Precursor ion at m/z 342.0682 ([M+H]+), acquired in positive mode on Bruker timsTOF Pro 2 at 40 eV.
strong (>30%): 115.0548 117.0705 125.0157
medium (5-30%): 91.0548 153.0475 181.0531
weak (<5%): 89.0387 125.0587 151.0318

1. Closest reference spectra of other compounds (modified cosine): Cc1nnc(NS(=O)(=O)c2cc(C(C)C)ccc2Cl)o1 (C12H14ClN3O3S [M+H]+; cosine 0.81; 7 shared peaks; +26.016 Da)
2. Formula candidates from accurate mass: C14H16ClN3O3S (+2.4 ppm), C20H11N3OS (-4.0 ppm), C8H16F4N3O3PS (+6.8 ppm), C12H15ClF3N3OS (+9.6 ppm); 106 CHNOPSFCl formulas within 10 ppm
3. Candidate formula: C14H16ClN3O3S
4. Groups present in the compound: sulfonamide, benzene ring, aryl chloride
5. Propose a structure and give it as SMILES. CCCc1ccc(Cl)c(S(=O)(=O)Nc2nnc(C3CC3)o2)c1
